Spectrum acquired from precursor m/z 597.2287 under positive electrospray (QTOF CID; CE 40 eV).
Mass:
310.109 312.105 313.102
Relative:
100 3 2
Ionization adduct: [2M+Na]+
Elemental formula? C13H21NO4S
Annotated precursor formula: C26H42N2NaO8S2+
What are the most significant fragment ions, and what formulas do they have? 310.109 C13H21NNaO4S+
From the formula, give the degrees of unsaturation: 4
